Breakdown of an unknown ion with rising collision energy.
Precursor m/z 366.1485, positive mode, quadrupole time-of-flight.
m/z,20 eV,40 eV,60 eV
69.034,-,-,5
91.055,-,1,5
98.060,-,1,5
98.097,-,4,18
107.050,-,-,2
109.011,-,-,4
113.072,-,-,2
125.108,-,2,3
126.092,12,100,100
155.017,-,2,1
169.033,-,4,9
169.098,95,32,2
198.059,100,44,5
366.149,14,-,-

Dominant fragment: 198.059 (C9H12NO2S+) at low energy, 126.092 (C7H12NO+) at high energy.
{"adduct": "[M+H]+", "fragments": "198.059 C9H12NO2S+, 169.098 C8H13N2O2+, 126.092 C7H12NO+, 98.097 C6H12N+", "formula": "C17H23N3O4S", "smiles": "CC(CN1CCCC1=O)NC(=O)N1CCS(=O)(=O)c2ccccc2C1"}
